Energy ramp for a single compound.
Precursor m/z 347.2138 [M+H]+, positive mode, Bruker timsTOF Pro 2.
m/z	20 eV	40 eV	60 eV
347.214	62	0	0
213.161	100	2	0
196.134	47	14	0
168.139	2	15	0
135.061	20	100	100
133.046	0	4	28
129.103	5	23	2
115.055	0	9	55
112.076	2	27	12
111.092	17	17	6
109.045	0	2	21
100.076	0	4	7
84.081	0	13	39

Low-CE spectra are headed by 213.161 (C11H21N2O2+); high-CE spectra are headed by 135.061 (C9H8F+).
fragments	213.161 C11H21N2O2+; 196.134 C11H18NO2+; 168.139 C10H18NO+; 135.061 C9H8F+; 133.046 C9H6F+; 129.103 C6H13N2O+; 112.076 C6H10NO+; 111.092 C6H11N2+
formula	C20H27FN2O2
smiles	CC(C)(C)C(=O)N1CCCC(C(=O)NC2CCc3c(F)cccc32)C1
